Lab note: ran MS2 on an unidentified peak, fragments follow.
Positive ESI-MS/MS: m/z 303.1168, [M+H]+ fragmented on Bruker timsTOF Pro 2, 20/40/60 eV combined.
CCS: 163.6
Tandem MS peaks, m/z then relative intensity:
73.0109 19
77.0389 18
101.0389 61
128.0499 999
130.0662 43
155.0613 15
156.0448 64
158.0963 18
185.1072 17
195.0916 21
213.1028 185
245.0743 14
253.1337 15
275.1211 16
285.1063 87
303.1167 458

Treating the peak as [M+H]+ leaves a neutral of 303.1168 - 1.0073 = 302.1095 Da.
Mass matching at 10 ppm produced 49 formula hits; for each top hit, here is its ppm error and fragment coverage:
C7H20FN6O2PS +1.7 ppm, 98%
C16H18N2O2S +2.1 ppm, 100%
C9H15FN8OS +7.2 ppm, 100%
Tied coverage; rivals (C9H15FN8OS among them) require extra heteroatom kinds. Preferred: C16H18N2O2S, +2.1 ppm, RDBE 9.
Subformula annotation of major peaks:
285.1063 C16H17N2OS+, loss of water (H2O)
213.1028 C13H13N2O+, loss of C3H6OS
156.0448 C10H6NO+, loss of C6H13NOS
130.0662 C9H8N+, loss of C7H11NO2S
128.0499 C9H6N+, loss of C7H13NO2S
Fragmentation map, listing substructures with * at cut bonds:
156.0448 *C(=O)c1nccc2ccccc12
130.0662 *c1nccc2ccccc12
128.0499 *c1nccc2ccccc12
Hence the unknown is CC1CN(C(=O)c2nccc3ccccc23)CC(C)S1=O, corresponding to C16H18N2O2S.
